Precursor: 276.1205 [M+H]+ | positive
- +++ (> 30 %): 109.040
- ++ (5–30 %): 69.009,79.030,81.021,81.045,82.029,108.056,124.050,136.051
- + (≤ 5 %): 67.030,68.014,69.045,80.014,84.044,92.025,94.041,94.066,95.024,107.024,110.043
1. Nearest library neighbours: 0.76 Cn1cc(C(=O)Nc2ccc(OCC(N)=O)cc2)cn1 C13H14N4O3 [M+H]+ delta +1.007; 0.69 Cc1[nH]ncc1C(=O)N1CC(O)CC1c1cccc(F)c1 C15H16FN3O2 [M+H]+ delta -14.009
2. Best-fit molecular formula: C11H13N7O2
3. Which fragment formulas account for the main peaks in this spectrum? 109.040 C5H5N2O+, 107.024 C5H3N2O+, 82.029 C4H4NO+, 81.045 C4H5N2+, 80.014 C4H2NO+, 79.030 C4H3N2+, 69.009 C2HN2O+, 67.030 C3H3N2+
4. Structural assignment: CC(C)c1noc(Cn2nnc3c(cnn3C)c2=O)n1
5. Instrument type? Bruker timsTOF Pro 2
6. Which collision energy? 60 eV
7. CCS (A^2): 160.9
